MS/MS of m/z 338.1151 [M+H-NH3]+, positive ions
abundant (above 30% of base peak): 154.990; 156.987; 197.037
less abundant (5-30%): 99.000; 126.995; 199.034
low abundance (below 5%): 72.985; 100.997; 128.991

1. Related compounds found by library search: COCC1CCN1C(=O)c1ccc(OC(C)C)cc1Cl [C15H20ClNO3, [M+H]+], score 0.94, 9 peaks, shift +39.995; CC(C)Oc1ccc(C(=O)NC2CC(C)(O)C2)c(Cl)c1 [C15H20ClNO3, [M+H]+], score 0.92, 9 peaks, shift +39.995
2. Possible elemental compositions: C17H23ClN2O4 (-0.7 ppm), C11H15F5N8 (+1.1 ppm), C11H24ClN6O3P (+2.2 ppm), C19H19FN4S (+8.3 ppm), C13H27N2O5PS (-9.8 ppm); 78 CHNOPSFCl formulas within 10 ppm
3. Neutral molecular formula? C17H23ClN2O4
4. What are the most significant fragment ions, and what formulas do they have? 197.037 C10H10ClO2+, 154.990 C7H4ClO2+, 126.995 C6H4ClO+, 99.000 C5H4Cl+
5. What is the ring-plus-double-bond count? 7
6. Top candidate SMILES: N1(C(=O)c2ccc(OC(C)C)cc2Cl)CCCC1(COC)C(N)=O
7. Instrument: Bruker timsTOF Pro 2
8. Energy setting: stepped 20/40/60 eV
9. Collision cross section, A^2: 184.4
